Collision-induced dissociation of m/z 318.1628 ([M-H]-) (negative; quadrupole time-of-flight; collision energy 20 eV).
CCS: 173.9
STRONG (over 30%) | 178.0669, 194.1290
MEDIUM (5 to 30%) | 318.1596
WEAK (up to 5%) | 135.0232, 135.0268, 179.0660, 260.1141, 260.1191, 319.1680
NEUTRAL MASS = 319.1696
CANDIDATE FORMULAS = C17H22FN3O2 (+1.5 ppm), C14H26ClF4N (+3.4 ppm), C17H25N3OS (-5.5 ppm), C15H21F4N3 (+9.1 ppm); 22 CHNOPSFCl formulas within 10 ppm
FORMULA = C17H22FN3O2
FRAGMENTS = 135.0268 C8H4FO-
SMILES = CC(NC(=O)NC1CCN(C)CC1)c1cc2cc(F)ccc2o1
